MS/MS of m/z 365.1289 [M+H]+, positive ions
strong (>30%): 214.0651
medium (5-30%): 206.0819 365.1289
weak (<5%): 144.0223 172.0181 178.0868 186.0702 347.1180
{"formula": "C16H20N4O4S", "fragments": "206.0819 C11H12NO3+; 186.0702 C7H12N3OS+", "smiles": "CCCn1c(O)nnc1SC(C)C(=O)Nc1ccc2c(c1)OCCO2", "instrument": "Bruker timsTOF Pro 2", "collision_energy": "20 eV", "ccs": "189.2"}
